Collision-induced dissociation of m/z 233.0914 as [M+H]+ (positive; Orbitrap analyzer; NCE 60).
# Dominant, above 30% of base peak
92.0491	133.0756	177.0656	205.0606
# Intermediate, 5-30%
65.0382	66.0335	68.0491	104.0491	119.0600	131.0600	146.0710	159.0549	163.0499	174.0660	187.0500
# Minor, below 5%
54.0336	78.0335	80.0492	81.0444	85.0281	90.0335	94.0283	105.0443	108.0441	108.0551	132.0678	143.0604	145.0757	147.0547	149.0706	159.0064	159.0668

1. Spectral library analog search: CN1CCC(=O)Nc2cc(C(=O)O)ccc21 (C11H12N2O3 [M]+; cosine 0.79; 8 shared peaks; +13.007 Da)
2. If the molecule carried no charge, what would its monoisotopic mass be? 232.0848
3. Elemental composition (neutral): C12H12N2O3
4. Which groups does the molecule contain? carboxylic acid; benzene ring
5. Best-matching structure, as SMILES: c1cc(C(=O)O)cc2nc(C)c(=O)n(CC)c12
